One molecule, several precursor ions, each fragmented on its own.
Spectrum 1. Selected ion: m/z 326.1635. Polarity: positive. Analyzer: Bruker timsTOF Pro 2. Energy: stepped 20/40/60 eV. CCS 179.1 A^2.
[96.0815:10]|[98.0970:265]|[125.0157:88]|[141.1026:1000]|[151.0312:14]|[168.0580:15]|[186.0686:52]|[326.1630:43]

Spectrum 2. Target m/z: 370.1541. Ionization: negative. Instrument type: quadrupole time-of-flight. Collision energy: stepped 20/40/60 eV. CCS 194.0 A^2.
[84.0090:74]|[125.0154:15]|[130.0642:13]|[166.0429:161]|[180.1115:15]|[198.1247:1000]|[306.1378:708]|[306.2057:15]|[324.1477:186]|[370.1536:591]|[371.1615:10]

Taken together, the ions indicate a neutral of 325.1562 from 326.1635 as [M+H]+, 325.1559 from 370.1541 as [M+HCOO]-.
FORMULA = C16H24ClN3O2
FRAGMENTS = from the [M+HCOO]- precursor, 324.1477 C16H23ClN3O2-; 306.1378 C16H21ClN3O-; 198.1247 C9H16N3O2-; 166.0429 C9H9ClN-; 84.0090 C3H2NO2-
SMILES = O=C(NCC(O)Cc1cccc(Cl)c1)NCC1CCNCC1
